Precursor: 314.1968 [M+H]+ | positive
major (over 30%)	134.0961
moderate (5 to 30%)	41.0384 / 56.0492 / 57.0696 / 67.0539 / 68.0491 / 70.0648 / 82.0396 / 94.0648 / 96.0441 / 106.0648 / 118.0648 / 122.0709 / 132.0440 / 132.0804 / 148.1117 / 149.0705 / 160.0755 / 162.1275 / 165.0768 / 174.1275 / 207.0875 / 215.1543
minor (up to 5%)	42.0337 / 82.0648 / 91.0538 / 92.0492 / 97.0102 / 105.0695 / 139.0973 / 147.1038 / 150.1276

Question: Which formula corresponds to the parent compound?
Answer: C17H23N5O
Question: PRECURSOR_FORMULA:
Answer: C17H24N5O+
Question: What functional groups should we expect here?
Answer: urea, benzene ring
Question: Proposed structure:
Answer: CC(C)(C)c1ccc(NC(=O)N2CC(Cn3ccnn3)C2)cc1
Question: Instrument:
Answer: Orbitrap ID-X
Question: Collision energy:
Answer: NCE 60
